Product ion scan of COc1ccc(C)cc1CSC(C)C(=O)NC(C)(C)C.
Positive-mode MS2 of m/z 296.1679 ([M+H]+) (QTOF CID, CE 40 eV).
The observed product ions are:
>30%: [105.0702,135.0807]
5-30%: [77.0392,79.0548,103.0546,107.0859]
